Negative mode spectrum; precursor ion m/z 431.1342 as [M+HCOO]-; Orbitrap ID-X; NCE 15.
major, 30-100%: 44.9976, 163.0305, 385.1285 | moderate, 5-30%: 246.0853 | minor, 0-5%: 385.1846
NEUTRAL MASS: 386.1366
CANDIDATE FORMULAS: C17H18F4N4O2 (-1.5 ppm), C19H28Cl2N2S (+2.5 ppm), C18H23FO8 (-4.4 ppm), C14H27O10P (+4.7 ppm); 68 CHNOPSFCl formulas within 5 ppm
FORMULA: C17H18F4N4O2
RDBE: 9
SMILES: O=C(NCC(F)(F)F)C1CCN(Cc2noc(-c3ccc(F)cc3)n2)CC1
